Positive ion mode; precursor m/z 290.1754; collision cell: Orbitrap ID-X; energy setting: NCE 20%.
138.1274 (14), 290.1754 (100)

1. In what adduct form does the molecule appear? [M]+
2. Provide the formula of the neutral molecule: C17H24NO3+
3. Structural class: Alkaloids and derivatives / Tropane alkaloids
4. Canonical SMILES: c1ccc(C(O)C(=O)OC2CC3CCC(C2)[N+]3(C)C)cc1
5. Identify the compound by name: Methylhomatropine
